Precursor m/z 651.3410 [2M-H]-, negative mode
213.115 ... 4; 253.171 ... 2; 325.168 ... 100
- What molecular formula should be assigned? C18H22N4O2
- Proposed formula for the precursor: C36H43N8O4-
- Output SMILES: CC1CC(n2nnc3c2CN(Cc2cccc(C(=O)O)c2)CC3)C1
- Instrument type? Bruker timsTOF Pro 2
- CE: 40 eV
- CCS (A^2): 258.1
